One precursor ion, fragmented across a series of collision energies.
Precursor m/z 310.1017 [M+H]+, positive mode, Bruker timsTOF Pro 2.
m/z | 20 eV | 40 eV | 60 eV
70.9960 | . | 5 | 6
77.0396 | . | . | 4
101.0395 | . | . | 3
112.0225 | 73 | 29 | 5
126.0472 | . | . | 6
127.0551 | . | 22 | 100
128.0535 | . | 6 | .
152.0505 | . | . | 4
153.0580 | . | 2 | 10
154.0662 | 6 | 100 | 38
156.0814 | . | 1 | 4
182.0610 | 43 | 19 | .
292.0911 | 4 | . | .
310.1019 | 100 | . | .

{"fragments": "182.0610 C12H8NO+, 154.0662 C11H8N+, 112.0225 C5H6NS+", "formula": "C17H15N3OS", "smiles": "N(Cc1csc(C)n1)C(=O)c1cncc(-c2ccccc2)c1"}
